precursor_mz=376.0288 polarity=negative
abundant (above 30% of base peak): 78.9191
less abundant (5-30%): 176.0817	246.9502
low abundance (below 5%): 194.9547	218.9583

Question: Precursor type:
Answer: [M-H]-
Question: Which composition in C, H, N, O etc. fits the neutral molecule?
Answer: C16H16BrN3O3
Question: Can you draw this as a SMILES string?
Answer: O=C(O)C1CCCCN1C(=O)c1cn(-c2ccc(Br)cc2)cn1
Question: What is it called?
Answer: (2R)-1-[1-(4-bromophenyl)-1H-imidazole-4-carbonyl]piperidine-2-carboxylic acid
Question: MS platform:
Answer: Bruker timsTOF Pro 2
Question: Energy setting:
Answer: 60 eV
Question: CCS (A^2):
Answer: 184.3
